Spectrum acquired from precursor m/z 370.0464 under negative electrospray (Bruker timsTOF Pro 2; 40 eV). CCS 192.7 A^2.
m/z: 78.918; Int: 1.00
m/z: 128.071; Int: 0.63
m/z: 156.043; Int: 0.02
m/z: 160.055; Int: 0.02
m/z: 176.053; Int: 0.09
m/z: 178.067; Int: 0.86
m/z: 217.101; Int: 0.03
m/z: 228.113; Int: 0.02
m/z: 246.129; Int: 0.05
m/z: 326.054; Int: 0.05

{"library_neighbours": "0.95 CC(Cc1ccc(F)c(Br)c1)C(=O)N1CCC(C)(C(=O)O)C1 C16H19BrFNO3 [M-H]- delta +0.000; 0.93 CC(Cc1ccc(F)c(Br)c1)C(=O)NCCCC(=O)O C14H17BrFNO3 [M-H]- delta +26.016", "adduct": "[M-H]-", "formula": "C16H19BrFNO3", "precursor_ion": "C16H18BrFNO3-", "diagnostic_ions": "78.918 = bromide", "smiles": "CC(Cc1ccc(F)c(Br)c1)C(=O)N1CCCC(C(=O)O)C1"}
